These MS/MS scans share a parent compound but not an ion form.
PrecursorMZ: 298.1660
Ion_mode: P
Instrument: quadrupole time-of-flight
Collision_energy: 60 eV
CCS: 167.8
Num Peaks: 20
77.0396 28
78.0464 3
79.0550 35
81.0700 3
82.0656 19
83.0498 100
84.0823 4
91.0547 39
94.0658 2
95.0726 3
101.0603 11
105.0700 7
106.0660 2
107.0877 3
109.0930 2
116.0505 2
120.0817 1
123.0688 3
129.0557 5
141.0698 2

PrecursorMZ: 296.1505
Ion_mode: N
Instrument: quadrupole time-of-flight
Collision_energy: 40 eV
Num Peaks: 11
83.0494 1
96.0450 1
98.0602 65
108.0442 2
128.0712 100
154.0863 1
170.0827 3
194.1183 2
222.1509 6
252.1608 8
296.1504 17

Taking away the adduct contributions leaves 297.1587 from 298.1660 as [M+H]+, 297.1578 from 296.1505 as [M-H]-.
Formula: C15H23NO5
Fragments: from the [M-H]- precursor, 252.1608 C14H22NO3-, 222.1509 C13H20NO2-, 170.0827 C8H12NO3-, 128.0712 C6H10NO2-, 98.0602 C5H8NO-
Name: rac-(2R,3R,5R)-5-{[(5-cyclopropyloxolan-2-yl)methyl]carbamoyl}-3-methyloxolane-2-carboxylic acid
Smiles: CC1CC(C(=O)NCC2CCC(C3CC3)O2)OC1C(=O)O
